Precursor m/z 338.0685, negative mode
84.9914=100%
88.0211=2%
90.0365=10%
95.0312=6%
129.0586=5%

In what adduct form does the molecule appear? [M-H]-. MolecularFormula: C13H16F3NO4S. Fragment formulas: 84.9914 CF3O-. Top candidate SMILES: CC(NS(=O)(=O)c1cccc(OC(F)(F)F)c1)C1CCCO1. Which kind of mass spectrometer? Bruker timsTOF Pro 2. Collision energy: 60 eV. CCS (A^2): 168.9.
